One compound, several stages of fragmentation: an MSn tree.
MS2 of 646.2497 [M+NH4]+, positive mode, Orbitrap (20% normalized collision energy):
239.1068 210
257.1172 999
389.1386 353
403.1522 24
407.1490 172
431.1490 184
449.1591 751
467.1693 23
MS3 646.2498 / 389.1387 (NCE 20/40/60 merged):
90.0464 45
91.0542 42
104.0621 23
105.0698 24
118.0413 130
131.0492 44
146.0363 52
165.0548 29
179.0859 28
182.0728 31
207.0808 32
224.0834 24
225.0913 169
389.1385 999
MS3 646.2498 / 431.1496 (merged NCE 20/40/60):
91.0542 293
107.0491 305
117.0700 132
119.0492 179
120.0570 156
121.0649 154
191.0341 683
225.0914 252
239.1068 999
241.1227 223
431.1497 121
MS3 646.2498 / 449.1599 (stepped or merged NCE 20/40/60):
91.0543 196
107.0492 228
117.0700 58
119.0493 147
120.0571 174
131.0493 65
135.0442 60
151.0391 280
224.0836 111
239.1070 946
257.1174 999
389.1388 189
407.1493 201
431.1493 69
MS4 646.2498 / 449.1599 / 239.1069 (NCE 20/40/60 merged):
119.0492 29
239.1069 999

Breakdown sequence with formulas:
C32H40NO13+, minus C8H19NO8 gives C24H21O5+
C32H40NO13+, minus C6H17NO7 gives C26H23O6+
C32H40NO13+, minus C6H15NO6 gives C26H25O7+
What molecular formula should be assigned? C32H36O13
Biosynthetic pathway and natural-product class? Terpenoids > Monoterpenoids > Secoiridoid monoterpenoids
Give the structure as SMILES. c1(O)ccc2cc1Oc1ccc(cc1)CCOC(=O)CC1C(=COC(OC3OC(CO)C(O)C(O)C3O)C1=CC)C(=O)OCC2
